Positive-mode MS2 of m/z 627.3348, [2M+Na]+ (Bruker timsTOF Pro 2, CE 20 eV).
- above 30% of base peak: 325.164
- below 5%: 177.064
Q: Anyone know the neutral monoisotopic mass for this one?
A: 302.1743
Q: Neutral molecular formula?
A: C16H22N4O2
Q: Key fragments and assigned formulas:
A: 325.164 C16H22N4NaO2+
Q: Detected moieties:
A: lactam, urea, pyridine
Q: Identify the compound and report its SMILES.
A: O=C1NCCCCC1NC(=O)N(Cc1ccccn1)C1CC1
